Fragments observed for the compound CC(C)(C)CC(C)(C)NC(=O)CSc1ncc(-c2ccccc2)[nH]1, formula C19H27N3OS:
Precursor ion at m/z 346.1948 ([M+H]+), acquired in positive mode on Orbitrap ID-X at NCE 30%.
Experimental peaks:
strong (>30%): 234.069 [C11H12N3OS+] 217.043 [C11H9N2OS+]
medium (5-30%): 346.195 [C19H28N3OS+] 57.070 [C4H9+]
weak (<5%): 175.032 [C9H7N2S+]
